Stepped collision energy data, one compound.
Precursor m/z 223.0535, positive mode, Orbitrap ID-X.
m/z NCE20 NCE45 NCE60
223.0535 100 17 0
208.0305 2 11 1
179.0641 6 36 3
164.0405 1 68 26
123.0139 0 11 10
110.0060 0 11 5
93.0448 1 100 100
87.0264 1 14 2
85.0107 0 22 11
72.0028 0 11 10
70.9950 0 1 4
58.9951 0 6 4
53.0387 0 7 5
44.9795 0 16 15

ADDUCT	[M+H]+
FRAGMENTS	208.0305 C9H8N2O2S+, 179.0641 C9H11N2S+, 164.0405 C8H8N2S+, 123.0139 C6H5NS+, 110.0060 C5H4NS+
FORMULA	C10H10N2O2S
SMILES	CCc1nc(-n2cccc2)sc1C(=O)O
